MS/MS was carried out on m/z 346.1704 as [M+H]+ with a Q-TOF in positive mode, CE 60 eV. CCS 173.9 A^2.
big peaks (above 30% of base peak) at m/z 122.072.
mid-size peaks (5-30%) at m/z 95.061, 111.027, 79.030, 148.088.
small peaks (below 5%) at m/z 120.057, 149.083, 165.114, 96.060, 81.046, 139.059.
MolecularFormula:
C17H23N5OS
Predicted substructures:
aniline nitrogen; urea; piperazine; thiophene
Give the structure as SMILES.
Cc1ccc(CC(C)NC(=O)N2CCN(c3cnccn3)CC2)s1
